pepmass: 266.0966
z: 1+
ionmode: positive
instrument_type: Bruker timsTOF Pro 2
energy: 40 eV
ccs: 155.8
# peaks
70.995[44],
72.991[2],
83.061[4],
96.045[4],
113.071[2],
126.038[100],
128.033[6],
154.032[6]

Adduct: [M+H]+
Formula: C12H15N3O2S
Smiles: CCc1nc(Cc2nc(C3CCOC3)no2)cs1
